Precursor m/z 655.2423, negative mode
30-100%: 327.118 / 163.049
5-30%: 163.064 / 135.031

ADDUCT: [2M-H]-
NEUTRAL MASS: 328.1259
FORMULA: C13H15F3N6O
RDBE: 8
SMILES: CCn1cc(C(=O)Nc2nnc3n2CCCC3)c(C(F)(F)F)n1
INSTRUMENT: Bruker timsTOF Pro 2
COLLISION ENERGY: 60 eV
CCS: 252.4
